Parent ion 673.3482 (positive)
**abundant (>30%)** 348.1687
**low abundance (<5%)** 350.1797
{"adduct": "[2M+Na]+", "neutral_mass": "325.1790", "formula": "C19H23N3O2", "fragments": "348.1687 C19H23N3NaO2+", "instrument": "Bruker timsTOF Pro 2", "collision_energy": "stepped 20/40/60 eV", "ccs": "255.6"}
